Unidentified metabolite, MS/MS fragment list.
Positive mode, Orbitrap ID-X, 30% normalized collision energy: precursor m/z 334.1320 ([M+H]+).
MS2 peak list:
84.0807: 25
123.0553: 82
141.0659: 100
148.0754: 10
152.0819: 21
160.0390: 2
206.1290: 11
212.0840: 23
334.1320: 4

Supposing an [M+H]+ ion, M works out to 334.1320 - 1.0073 = 333.1247 Da.
formula_candidates=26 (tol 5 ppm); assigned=C17H20ClN3O2; error=+1.0 ppm; rdbe=9
The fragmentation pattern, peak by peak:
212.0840 C11H15ClNO+, loss of C6H6N2O
206.1290 C11H16N3O+, loss of C6H5ClO
152.0819 C7H10N3O+, loss of C10H11ClO
123.0553 C6H7N2O+, loss of C11H14ClNO
84.0807 C5H10N+, loss of C12H11ClN2O2; tetrahydropyridinium (piperidine type)
Fragments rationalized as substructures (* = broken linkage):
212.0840 *N1CCC(Oc2ccccc2Cl)CC1
206.1290 *C1CCN(C(=O)c2n[nH]c(C)c2C)CC1
123.0553 *C(=O)c1n[nH]c(C)c1C
84.0807 *C1CCN(*)CC1
The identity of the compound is Cc1[nH]nc(C(=O)N2CCC(Oc3ccccc3Cl)CC2)c1C, formula C17H20ClN3O2.
